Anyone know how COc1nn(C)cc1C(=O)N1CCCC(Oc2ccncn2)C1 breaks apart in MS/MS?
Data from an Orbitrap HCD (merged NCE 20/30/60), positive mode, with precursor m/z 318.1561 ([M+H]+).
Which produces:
139.0498|1.00 / 222.1238|0.42 / 71.0600|0.07
